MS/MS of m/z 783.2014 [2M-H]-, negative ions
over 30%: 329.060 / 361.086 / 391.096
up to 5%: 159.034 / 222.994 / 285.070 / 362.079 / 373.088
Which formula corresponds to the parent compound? C18H20N2O6S. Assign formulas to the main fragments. 329.060 C16H13N2O4S-. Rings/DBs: 10. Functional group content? ester, amide, alcohol, methoxy, aniline nitrogen, sulfonamide, benzene ring. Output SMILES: COC(=O)C(CO)NC(=O)c1cccc(S(=O)(=O)Nc2cccc(C)c2)c1. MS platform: Bruker timsTOF Pro 2. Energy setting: 20/40/60 eV combined. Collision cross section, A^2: 263.2.
